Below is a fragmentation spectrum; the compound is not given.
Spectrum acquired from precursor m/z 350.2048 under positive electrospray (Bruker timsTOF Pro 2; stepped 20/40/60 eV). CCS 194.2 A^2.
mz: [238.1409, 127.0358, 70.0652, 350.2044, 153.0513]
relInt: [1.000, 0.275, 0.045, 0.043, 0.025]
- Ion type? [M+H]+
- MolecularFormula: C19H25F2N3O
- Annotation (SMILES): CC(C)c1nnc(CN2CCC(CCc3ccc(F)cc3F)CC2)o1
